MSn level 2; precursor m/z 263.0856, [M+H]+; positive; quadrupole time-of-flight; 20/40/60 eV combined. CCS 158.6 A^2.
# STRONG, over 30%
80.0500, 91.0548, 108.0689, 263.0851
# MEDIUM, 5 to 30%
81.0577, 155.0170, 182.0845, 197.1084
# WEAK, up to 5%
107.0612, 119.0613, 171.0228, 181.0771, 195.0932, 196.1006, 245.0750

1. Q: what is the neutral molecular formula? C13H14N2O2S
2. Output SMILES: Cc1ccc(S(=O)(=O)Nc2cc(C)ccn2)cc1
